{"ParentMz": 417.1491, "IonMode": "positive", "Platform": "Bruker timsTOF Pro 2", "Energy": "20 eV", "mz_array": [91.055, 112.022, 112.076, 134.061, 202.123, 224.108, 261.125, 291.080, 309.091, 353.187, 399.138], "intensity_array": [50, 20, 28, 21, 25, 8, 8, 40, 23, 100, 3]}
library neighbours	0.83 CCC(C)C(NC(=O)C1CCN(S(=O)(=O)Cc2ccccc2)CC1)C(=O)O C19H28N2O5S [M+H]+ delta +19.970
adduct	[M+H]+
candidate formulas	C15H26F2N2O7S (-2.5 ppm), C21H24N2O5S (+3.0 ppm), C16H22ClF5N4O (+3.8 ppm), C18H28N2O5S2 (-5.1 ppm), C24H26F2S2 (-6.2 ppm); 191 CHNOPSFCl formulas within 10 ppm
formula	C21H24N2O5S
fragments	309.091 C14H17N2O4S+; 291.080 C14H15N2O3S+; 202.123 C13H16NO+; 112.076 C6H10NO+; 91.055 C7H7+
groups	carboxylic acid, amide, sulfonamide, benzene ring, piperidine
smiles	Cc1cc(NC(=O)C2CCN(S(=O)(=O)Cc3ccccc3)CC2)ccc1C(=O)O
